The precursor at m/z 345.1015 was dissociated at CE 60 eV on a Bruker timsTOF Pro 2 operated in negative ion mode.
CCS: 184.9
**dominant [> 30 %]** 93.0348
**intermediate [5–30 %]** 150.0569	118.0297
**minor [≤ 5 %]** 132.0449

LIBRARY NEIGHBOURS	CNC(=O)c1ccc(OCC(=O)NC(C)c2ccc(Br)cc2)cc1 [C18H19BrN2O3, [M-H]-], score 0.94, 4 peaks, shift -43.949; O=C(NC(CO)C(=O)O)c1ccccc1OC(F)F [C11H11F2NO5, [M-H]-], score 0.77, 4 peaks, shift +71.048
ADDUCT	[M-H]-
NEUTRAL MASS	346.1084
FORMULA	C18H19ClN2O3
SMILES	c1ccc(C(C)NC(=O)COc2ccc(C(=O)NC)cc2)c(Cl)c1
